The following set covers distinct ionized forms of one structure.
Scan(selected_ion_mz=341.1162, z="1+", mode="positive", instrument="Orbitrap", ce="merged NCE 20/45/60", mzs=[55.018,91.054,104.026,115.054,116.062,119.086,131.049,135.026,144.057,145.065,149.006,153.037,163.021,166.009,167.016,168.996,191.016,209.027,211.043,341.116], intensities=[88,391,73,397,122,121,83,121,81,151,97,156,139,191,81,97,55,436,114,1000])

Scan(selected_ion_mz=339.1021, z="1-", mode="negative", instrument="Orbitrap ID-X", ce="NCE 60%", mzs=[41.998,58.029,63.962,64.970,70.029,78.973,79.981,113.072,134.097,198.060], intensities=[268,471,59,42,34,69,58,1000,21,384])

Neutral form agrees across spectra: 340.1089 from 341.1162 as [M+H]+, 340.1094 from 339.1021 as [M-H]-.
Suggest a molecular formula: C15H20N2O5S. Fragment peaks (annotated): from the [M-H]- precursor, 198.060 C9H12NO2S-; 113.072 C5H9N2O-; 78.973 HNO2S-; 58.029 C2H4NO-; 41.998 CNO-. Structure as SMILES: c1cc(C(C)C)c(S(=O)(=O)N2CCNC(=O)CC2)cc1C(=O)O.
